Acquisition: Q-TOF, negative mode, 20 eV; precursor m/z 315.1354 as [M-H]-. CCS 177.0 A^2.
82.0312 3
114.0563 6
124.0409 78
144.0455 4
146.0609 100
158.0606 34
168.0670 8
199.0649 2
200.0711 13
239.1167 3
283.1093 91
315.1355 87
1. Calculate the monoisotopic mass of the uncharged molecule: 316.1423
2. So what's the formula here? C17H20N2O4
3. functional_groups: ester; amide; lactam; methoxy; benzene ring
4. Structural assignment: COC(=O)C1(NC(=O)CCC2Cc3ccccc3NC2=O)CC1
